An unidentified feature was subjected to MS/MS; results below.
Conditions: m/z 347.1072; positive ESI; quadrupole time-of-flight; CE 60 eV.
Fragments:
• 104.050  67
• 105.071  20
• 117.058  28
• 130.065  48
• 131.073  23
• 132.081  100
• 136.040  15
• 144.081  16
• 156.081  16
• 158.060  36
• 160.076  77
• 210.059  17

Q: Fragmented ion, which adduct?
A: [M+H]+
Q: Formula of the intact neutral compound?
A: C17H18N2O4S
Q: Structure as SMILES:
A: CS(=O)(=O)c1cccc2c1N(C(=O)c1cc(C3CC3)no1)CCC2
